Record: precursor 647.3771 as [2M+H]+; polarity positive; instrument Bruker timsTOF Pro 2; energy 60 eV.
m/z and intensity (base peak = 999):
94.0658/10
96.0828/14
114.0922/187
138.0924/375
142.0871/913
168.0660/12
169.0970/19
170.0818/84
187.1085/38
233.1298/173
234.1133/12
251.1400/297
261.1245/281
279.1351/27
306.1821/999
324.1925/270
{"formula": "C16H25N3O4", "smiles": "C(=O)(NC1CCC(=O)NC12CCC2)C1CCC(C(=O)N(C)C)O1"}
